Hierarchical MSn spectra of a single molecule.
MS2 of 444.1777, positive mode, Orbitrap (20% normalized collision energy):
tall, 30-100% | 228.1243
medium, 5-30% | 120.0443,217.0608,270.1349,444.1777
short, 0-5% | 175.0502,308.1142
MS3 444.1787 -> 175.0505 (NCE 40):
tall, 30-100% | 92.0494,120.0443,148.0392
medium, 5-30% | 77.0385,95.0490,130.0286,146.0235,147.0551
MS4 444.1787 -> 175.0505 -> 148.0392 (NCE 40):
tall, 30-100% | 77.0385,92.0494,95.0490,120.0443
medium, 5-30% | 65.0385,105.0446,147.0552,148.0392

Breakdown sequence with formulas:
C23H22N7O3+ -(C14H15N5O)-> C9H7N2O2+ -(CHN)-> C8H6NO2+
How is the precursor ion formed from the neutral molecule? [M+H]+
Best-fit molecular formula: C23H21N7O3
What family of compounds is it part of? Benzodiazepines
Any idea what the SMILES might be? O=C(CC1NC(=O)c2ccccc2NC1=O)Nc1n[nH]c(CCc2c[nH]c3ccccc23)n1
